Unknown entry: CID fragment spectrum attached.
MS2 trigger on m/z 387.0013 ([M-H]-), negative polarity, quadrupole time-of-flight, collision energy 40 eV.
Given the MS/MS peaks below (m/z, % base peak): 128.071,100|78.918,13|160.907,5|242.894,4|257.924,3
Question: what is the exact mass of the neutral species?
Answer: 388.0092
Question: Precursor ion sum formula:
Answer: C14H16BrN2O4S-
Question: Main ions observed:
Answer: 160.907 C4H2BrS-, 128.071 C6H10NO2-, 78.918 Br-
Question: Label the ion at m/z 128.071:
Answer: C6H10NO2-
Question: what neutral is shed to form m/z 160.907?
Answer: C10H14N2O4
Question: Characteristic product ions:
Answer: 78.918 = bromide
Question: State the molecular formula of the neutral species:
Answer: C14H17BrN2O4S
Question: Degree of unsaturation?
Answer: 7
Question: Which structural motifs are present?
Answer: carboxylic acid; amide; piperidine; thiophene; aryl bromide
Question: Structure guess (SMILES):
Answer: CN(CC(=O)N1CCC(C(=O)O)CC1)C(=O)c1ccc(Br)s1
Question: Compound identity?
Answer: 1-{2-[1-(5-bromothiophen-2-yl)-N-methylformamido]acetyl}piperidine-4-carboxylic acid
